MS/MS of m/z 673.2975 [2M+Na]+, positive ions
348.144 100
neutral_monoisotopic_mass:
325.1539
MolecularFormula:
C17H19N5O2
For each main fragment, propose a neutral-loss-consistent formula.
348.144 C17H19N5NaO2+
Which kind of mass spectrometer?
Bruker timsTOF Pro 2
Energy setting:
60 eV
Collision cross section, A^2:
261.4
